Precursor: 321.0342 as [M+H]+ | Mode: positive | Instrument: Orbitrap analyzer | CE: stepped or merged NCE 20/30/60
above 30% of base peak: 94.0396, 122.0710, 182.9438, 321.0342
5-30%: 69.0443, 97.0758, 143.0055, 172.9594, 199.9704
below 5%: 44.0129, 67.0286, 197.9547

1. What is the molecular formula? C13H13BrN4O
2. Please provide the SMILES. n1cc(C=NNC(=O)c2ccc(Br)cc2)cn1CC
